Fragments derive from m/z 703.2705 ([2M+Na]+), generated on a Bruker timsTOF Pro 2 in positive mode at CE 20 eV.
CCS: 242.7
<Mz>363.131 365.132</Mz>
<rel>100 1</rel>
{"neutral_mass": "340.1399", "formula": "C17H19F3N2O2"}
